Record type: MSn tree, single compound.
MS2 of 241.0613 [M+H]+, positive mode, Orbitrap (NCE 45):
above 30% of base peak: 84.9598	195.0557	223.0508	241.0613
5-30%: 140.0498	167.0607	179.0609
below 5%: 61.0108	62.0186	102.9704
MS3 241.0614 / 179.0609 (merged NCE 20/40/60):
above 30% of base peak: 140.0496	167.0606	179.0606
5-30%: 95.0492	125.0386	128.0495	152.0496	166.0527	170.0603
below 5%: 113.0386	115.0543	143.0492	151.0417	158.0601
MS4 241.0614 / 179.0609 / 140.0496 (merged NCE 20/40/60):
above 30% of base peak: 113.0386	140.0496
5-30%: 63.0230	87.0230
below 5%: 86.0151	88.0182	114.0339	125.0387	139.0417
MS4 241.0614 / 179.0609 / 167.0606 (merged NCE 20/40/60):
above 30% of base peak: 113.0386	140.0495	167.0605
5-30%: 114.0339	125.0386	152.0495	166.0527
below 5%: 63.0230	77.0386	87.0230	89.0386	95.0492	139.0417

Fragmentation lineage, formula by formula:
C13H9N2O3+, minus CH2O3 gives C12H7N2+, minus C2HN gives C10H6N+
C13H9N2O3+, minus CH2O3 gives C12H7N2+, minus C gives C11H7N2+
{"formula": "C13H8N2O3", "name": "1,4-DPCA", "smiles": "O=C(O)c1c[nH]c2c(ccc3cccnc32)c1=O"}
